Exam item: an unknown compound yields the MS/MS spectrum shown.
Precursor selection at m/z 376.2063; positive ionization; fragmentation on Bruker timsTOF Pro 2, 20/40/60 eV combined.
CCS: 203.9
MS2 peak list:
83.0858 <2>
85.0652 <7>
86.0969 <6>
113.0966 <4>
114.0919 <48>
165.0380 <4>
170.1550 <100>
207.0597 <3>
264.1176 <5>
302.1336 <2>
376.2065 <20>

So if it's [M+H]+, the molecule itself is 376.2063 - 1.0073 = 375.1990 Da.
Accurate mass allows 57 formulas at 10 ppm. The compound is C20H29N3O2S (+2.6 ppm, 8 rings plus double bonds).
Identify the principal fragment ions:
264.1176 C13H18N3OS+, loss of C7H12O
170.1550 C10H20NO+, loss of C10H10N2OS
114.0919 C6H12NO+, loss of C14H18N2OS
113.0966 C7H13O+, loss of C13H17N3OS
86.0969 C5H12N+, loss of C15H18N2O2S
85.0652 C5H9O+, loss of C15H21N3OS
These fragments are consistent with N-ethyl-2,2-dimethyl-N-{[5-(4,5,6,7-tetrahydro-1-benzothiophen-2-yl)-1,3,4-oxadiazol-2-yl]methyl}oxan-4-amine, C20H29N3O2S (CCN(Cc1nnc(-c2cc3c(s2)CCCC3)o1)C1CCOC(C)(C)C1).
